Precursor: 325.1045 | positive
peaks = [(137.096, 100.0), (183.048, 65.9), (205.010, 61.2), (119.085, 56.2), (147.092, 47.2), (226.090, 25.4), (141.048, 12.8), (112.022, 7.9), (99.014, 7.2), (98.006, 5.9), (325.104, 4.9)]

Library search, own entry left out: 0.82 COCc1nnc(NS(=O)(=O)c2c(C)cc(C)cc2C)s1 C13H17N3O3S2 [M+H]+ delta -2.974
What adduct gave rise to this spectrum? [M+H]+
Monoisotopic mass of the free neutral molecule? 324.0966
Formula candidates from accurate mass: C9H19F3N2O5S (+1.7 ppm), C15H20N2O2S2 (+1.9 ppm), C10H13ClN10O (+3.1 ppm), C14H16F4O4 (-3.9 ppm), C10H21ClN6S2 (+4.5 ppm); 38 CHNOPSFCl formulas within 5 ppm
Write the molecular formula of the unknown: C15H20N2O2S2
Structure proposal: Cc1cc(C)c(S(=O)(=O)N(C)CCc2nccs2)c(C)c1
Which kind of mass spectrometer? Orbitrap ID-X
Energy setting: 30% (normalized)
